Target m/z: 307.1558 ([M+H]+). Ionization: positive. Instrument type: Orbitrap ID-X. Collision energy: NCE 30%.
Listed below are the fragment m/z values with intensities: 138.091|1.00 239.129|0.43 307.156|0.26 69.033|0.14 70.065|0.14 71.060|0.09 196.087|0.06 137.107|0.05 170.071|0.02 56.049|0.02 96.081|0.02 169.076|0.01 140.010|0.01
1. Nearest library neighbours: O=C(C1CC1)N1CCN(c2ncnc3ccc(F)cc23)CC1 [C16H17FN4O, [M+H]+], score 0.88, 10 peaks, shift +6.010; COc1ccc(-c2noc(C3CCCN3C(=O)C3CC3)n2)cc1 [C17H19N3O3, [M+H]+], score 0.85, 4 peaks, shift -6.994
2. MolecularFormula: C18H18N4O
3. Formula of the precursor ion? C18H19N4O+
4. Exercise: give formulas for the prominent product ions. 239.129 C14H15N4+; 196.087 C12H10N3+; 138.091 C8H12NO+; 137.107 C8H13N2+; 70.065 C4H8N+; 69.033 C4H5O+
5. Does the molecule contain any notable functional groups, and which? amide, nitrile, benzene ring, pyridine, piperazine
6. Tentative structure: N#Cc1cnc2ccccc2c1N1CCN(C(=O)C2CC2)CC1
